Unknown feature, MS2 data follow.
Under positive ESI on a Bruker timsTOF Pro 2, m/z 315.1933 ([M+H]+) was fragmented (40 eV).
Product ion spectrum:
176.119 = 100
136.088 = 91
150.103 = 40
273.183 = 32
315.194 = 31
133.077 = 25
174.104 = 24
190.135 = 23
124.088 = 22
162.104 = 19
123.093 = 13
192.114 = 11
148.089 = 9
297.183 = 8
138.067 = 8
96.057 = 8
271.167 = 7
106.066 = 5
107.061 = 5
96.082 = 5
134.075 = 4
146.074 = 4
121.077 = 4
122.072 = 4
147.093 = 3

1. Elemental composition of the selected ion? C16H23N6O+
2. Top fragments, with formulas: 273.183 C14H21N6+, 190.135 C11H16N3+, 176.119 C10H14N3+, 174.104 C10H12N3+, 150.103 C8H12N3+, 136.088 C7H10N3+, 133.077 C8H9N2+, 124.088 C6H10N3+
3. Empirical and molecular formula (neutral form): C16H22N6O
4. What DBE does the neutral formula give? 9
5. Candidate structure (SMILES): c1(C)cnc(N2CCCC(c3n[nH]cc3NC(C)=O)C2)nc1C
